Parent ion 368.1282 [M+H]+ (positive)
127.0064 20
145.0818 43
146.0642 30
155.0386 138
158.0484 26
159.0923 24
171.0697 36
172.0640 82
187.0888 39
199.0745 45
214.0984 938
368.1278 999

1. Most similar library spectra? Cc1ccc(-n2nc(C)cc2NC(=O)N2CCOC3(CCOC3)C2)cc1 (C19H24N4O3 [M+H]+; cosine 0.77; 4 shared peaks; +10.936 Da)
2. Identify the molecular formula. C19H18ClN5O
3. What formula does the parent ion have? C19H19ClN5O+
4. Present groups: amide; benzene ring; pyrazole; pyrimidine; aryl chloride
5. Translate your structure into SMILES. c1(C(=O)Nc2cc(-c3ccnn3C)ccc2C)nc(C2CC2)ncc1Cl
6. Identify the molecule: 5-chloro-2-cyclopropyl-N-[2-methyl-5-(1-methyl-1H-pyrazol-5-yl)phenyl]pyrimidine-4-carboxamide
7. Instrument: Bruker timsTOF Pro 2
8. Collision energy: stepped 20/40/60 eV
9. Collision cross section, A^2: 195.4
